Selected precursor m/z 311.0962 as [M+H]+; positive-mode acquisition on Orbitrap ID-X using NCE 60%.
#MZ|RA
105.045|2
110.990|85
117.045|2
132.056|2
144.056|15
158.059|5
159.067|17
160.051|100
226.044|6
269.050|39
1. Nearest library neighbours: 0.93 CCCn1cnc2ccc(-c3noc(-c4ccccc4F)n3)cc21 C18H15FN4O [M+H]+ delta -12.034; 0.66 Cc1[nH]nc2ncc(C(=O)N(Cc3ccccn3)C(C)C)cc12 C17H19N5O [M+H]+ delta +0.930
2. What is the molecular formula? C16H14N4OS
3. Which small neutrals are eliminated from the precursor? C3H6 (propene) to 269.050
4. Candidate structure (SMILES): CC(C)n1cnc2ccc(-c3noc(-c4cccs4)n3)cc21
5. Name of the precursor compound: 1-(PROPAN-2-YL)-6-[5-(THIOPHEN-2-YL)-1,2,4-OXADIAZOL-3-YL]-1H-1,3-BENZODIAZOLE
